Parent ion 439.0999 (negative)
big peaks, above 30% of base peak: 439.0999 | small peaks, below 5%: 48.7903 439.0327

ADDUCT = [M-H]-
FORMULA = C22H21ClN4O2S
INSTRUMENT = Orbitrap ID-X
COLLISION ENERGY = NCE 20
